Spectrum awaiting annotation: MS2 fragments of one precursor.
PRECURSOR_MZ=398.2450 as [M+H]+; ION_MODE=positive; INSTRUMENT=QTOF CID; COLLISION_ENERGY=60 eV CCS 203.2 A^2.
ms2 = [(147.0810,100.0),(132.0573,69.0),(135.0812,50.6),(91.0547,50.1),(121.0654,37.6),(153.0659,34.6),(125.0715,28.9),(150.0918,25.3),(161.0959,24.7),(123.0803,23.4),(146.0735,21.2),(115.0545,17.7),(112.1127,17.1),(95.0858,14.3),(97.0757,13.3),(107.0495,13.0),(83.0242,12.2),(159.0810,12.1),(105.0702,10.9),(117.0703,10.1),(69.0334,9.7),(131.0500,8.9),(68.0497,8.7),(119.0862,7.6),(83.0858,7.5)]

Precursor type [M+H]+; M(neutral) = 398.2450 - 1.0073 = 397.2377 Da.
Tolerance 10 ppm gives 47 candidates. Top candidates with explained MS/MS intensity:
C20H32FN3O4 +0.1 ppm, 100%
C16H31N9OS +1.2 ppm, 100%
C23H31N3O3 +3.0 ppm, 100%
Fragment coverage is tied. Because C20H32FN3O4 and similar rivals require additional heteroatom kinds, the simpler C23H31N3O3 is chosen (+3.0 ppm; RDBE 10).
How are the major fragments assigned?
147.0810 C10H11O+, loss of C13H21N3O2
135.0812 C9H11O+, loss of C14H21N3O2
132.0573 C7H6N3+, loss of C16H26O3
121.0654 C8H9O+, loss of C15H23N3O2; methoxybenzyl
91.0547 C7H7+, loss of C16H25N3O3; benzyl/tropylium
Putative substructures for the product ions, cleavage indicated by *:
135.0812 *Cc1ccc(OC)cc1C*
We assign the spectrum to 1-(3-cyclohexyl-7-methoxy-1,2,3,4-tetrahydroisoquinolin-2-yl)-4-(3-methyl-1,2,4-oxadiazol-5-yl)butan-1-one, formula C23H31N3O3, SMILES COc1ccc2c(c1)CN(C(=O)CCCc1nc(C)no1)C(C1CCCCC1)C2.
